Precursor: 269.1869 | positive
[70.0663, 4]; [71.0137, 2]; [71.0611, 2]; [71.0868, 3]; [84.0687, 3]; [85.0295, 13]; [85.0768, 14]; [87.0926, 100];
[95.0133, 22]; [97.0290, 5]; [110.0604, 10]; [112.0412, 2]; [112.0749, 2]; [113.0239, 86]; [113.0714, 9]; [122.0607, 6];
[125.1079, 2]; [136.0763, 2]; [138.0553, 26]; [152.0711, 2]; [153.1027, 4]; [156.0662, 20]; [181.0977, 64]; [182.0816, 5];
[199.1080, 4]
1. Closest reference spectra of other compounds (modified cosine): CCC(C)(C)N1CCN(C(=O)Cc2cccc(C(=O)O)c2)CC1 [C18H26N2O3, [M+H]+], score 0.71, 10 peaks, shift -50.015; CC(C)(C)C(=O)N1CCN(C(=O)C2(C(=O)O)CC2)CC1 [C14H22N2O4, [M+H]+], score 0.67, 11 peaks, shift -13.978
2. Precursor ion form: [M+H]+
3. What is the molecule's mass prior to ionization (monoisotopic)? 268.1787
4. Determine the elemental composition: C14H24N2O3
5. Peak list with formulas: 181.0977 C9H13N2O2+, 113.0239 C5H5O3+, 87.0926 C4H11N2+
6. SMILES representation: CCC(C)(C)N1CCN(C(=O)C2CC2C(=O)O)CC1
7. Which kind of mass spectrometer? Bruker timsTOF Pro 2
8. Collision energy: 40 eV
